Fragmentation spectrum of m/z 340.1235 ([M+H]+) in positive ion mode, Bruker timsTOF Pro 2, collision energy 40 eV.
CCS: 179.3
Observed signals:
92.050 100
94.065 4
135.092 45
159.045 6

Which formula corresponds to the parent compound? C17H17N5OS. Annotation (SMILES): CN(Cc1cccnc1)Cc1nnc(C(=O)Nc2ccccc2)s1. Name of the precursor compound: 5-({methyl[(pyridin-3-yl)methyl]amino}methyl)-N-phenyl-1,3,4-thiadiazole-2-carboxamide.
